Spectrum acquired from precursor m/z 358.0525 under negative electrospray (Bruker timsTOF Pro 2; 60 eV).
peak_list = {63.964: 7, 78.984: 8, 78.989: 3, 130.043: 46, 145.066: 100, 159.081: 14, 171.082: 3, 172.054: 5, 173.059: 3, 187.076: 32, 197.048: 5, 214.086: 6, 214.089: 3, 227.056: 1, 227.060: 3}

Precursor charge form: [M+Cl]-. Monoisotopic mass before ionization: 323.0827. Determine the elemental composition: C15H17NO5S. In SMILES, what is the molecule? CCc1ccc2occ(C(=O)NC3CS(=O)(=O)CC3O)c2c1.
